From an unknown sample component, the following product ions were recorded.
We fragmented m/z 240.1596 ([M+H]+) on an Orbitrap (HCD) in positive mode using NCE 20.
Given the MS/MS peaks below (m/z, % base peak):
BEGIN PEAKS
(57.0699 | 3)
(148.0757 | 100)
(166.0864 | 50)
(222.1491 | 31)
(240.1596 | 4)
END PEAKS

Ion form [M+H]+; neutral M computed as 240.1596 - 1.0073 = 239.1523.
Formula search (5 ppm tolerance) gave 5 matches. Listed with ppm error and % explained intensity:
C13H21NO3 +0.8 ppm, 46%
C11H23F2NS +1.7 ppm, 2%
C6H21N7OS -2.1 ppm, 2%
C10H22FNO4 -4.0 ppm, 2%
Peak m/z 166.0864 is consistent with C9H12NO2+, a subformula of C13H21NO3 but not of C11H23F2NS.
Most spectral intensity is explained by C13H21NO3; it sits at +0.8 ppm with RDBE 4.
Assign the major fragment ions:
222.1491 C13H20NO2+, loss of water (H2O)
166.0864 C9H12NO2+, loss of C4H10O
148.0757 C9H10NO+, loss of C4H12O2
57.0699 C4H9+, loss of C9H13NO3; butyl cation
Here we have Salbutamol, C13H21NO3, whose SMILES is CC(C)(C)NCC(O)c1ccc(O)c(CO)c1.
